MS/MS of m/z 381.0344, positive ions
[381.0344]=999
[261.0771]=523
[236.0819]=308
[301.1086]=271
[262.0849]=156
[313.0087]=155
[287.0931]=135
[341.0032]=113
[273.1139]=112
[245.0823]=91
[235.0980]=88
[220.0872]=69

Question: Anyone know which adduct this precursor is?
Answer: [M+H]+
Question: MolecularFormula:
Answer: C18H13BrN4O
Question: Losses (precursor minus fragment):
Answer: BrH (hydrogen bromide) to 301.1086
Question: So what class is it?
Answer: Diazanaphthalenes / Benzodiazines
Question: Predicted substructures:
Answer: amide; aniline nitrogen; benzene ring; pyrimidine; aryl bromide; alkyne
Question: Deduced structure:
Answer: CC#CC(=O)Nc1ccc2ncnc(Nc3cccc(Br)c3)c2c1
Question: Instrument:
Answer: Orbitrap ID-X
Question: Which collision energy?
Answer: stepped or merged NCE 20/60
